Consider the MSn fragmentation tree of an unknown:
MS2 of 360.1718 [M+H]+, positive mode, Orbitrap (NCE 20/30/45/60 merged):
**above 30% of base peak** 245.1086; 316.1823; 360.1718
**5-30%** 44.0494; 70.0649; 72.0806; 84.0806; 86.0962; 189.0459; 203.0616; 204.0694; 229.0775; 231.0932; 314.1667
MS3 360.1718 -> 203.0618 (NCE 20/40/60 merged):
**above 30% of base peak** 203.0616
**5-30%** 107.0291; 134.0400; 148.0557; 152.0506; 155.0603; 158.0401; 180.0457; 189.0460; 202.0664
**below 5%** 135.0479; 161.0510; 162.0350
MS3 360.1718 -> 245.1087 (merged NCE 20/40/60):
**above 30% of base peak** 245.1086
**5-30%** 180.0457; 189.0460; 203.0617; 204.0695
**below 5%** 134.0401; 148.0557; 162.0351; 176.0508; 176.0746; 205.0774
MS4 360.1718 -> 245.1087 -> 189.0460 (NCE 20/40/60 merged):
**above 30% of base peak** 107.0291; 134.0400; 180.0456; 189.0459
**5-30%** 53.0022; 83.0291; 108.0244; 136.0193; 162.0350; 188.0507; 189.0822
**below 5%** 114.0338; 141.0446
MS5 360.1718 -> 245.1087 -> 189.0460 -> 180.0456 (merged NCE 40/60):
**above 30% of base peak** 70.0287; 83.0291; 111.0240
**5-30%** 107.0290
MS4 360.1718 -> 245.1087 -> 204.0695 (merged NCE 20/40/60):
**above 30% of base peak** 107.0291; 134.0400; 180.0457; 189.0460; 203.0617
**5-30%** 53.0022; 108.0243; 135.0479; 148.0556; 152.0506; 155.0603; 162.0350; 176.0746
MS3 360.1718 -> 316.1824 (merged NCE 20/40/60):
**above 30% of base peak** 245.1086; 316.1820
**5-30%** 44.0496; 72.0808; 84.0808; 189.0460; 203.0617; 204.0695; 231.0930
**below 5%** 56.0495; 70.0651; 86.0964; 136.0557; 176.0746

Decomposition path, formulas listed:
C19H23FN3O3+ -(C8H15NO2)-> C11H8FN2O+
C19H23FN3O3+ -(C5H9NO2)-> C14H14FN2O+ -(C4H8)-> C10H6FN2O+
C19H23FN3O3+ -(C5H9NO2)-> C14H14FN2O+ -(C3H5)-> C11H9FN2O+
C19H23FN3O3+ -(CO2)-> C18H23FN3O+
formula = C19H22FN3O3
smiles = CCN1CCN(c2cc3c(cc2F)c(=O)c(C(=O)O)cn3C2CC2)CC1
name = Enrofloxacin
